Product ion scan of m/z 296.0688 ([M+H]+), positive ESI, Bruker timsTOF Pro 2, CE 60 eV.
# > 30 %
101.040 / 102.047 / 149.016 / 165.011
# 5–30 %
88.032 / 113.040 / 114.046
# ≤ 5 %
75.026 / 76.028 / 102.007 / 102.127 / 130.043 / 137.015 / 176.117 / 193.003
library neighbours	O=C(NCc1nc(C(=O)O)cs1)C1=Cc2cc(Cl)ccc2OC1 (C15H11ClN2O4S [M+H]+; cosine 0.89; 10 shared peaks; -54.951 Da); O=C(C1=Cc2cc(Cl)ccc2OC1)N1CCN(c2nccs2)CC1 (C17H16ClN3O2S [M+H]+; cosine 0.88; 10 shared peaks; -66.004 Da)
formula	C14H14ClNO4
precursor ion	C14H15ClNO4+
smiles	CC(C(=O)O)N(C)C(=O)C1=Cc2cc(Cl)ccc2OC1
name	2-[1-(6-chloro-2H-chromen-3-yl)-N-methylformamido]propanoic acid
